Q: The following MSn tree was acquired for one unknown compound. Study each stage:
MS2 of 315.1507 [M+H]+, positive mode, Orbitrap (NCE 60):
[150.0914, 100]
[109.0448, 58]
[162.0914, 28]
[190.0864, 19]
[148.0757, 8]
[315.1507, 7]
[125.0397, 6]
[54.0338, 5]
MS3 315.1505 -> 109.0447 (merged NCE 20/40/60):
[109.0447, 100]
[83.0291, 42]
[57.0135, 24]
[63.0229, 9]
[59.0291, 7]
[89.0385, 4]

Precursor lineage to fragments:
C18H20FN2O2+ -(C11H14N2O2)-> C7H6F+
Question: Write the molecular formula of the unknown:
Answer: C18H19FN2O2
Question: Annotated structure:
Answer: O=C(COc1ccnc2c1CCCC2)NCc1ccccc1F
